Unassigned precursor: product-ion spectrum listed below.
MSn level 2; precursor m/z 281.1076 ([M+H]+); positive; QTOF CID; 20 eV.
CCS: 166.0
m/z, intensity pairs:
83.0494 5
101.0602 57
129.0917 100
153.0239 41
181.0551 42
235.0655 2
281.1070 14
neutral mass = 280.0994
formula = C12H16N4O2S
groups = ester, thioether, imidazole, pyrimidine
smiles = CCOC(=O)CCC(C)Sc1nc2ncncc2[nH]1
name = ethyl 4-(7H-purin-8-ylsulfanyl)pentanoate
